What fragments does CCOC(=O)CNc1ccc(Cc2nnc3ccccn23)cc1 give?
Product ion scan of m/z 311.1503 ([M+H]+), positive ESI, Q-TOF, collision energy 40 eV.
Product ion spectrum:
strong (>30%): 118.066 [C8H8N+] 132.056 [C7H6N3+] 164.071 [C9H10NO2+] 192.102 [C11H14NO2+]
medium (5-30%): 120.056 [C6H6N3+] 145.077 224.106 225.113 [C13H13N4+] 237.114 [C14H13N4+] 283.119 [C15H15N4O2+]
weak (<5%): 78.034 93.045
Ion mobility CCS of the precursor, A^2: 180.9
